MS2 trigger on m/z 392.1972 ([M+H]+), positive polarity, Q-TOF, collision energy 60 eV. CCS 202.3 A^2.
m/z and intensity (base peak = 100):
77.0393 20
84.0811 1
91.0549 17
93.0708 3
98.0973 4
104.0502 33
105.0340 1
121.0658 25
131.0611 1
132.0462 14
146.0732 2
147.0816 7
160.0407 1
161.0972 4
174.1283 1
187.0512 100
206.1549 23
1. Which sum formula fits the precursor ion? C23H26N3O3+
2. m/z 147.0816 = C10H11O+
3. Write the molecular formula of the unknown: C23H25N3O3
4. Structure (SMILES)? COc1ccccc1CC1CCN(C(=O)c2nn(-c3ccccc3)cc2O)CC1
5. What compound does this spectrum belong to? 3-{4-[(2-methoxyphenyl)methyl]piperidine-1-carbonyl}-1-phenyl-1H-pyrazol-4-ol
